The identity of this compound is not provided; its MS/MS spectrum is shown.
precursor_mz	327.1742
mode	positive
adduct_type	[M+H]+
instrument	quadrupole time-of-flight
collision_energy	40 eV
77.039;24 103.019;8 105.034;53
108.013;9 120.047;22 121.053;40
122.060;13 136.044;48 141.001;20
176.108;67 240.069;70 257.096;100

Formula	C16H26N2O3S
Smiles	CCN(CC)S(=O)(=O)c1ccc(C(=O)NC(C)(C)CC)cc1
